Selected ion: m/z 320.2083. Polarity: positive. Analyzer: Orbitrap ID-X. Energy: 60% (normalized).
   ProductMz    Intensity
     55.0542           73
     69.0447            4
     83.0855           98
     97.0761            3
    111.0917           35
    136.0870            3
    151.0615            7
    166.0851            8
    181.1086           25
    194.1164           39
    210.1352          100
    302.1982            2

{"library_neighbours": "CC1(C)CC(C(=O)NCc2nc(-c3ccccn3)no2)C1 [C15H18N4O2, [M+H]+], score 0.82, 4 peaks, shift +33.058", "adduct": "[M+H]+", "neutral_mass": "319.2008", "formula": "C16H25N5O2", "fragments": "210.1352 C9H16N5O+; 83.0855 C6H11+; 55.0542 C4H7+", "smiles": "COc1nc(CNC(=O)C2CCCCC2)nc(N2CCCC2)n1"}
